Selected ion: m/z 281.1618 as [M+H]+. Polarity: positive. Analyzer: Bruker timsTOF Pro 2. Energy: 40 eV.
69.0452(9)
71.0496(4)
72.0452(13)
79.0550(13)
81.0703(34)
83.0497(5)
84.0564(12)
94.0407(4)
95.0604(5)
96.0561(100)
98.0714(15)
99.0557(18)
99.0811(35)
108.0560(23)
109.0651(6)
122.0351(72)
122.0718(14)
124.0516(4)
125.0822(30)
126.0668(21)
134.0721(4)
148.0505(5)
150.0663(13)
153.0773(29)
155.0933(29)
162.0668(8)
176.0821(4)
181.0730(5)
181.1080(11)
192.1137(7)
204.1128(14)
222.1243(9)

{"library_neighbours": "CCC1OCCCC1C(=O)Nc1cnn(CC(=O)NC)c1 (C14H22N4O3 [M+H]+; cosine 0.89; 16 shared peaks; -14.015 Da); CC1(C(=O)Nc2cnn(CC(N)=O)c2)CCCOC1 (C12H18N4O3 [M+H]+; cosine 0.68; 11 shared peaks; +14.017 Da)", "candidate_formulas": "C13H20N4O3 (+3.5 ppm), C11H17FN8 (-5.3 ppm), C8H21ClN8O (+6.6 ppm); 13 CHNOPSFCl formulas within 10 ppm", "formula": "C13H20N4O3", "precursor_ion": "C13H21N4O3+", "fragments": "155.0933 C6H11N4O+; 153.0773 C6H9N4O+; 125.0822 C5H9N4+; 122.0351 C5H4N3O+; 108.0560 C5H6N3+; 99.0811 C6H11O+; 96.0561 C4H6N3+; 81.0703 C6H9+", "groups": "amide, pyrazole", "name": "2-methyl-N-{1-[(methylcarbamoyl)methyl]-1H-pyrazol-4-yl}oxane-3-carboxamide", "smiles": "CNC(=O)Cn1cc(NC(=O)C2CCCOC2C)cn1"}
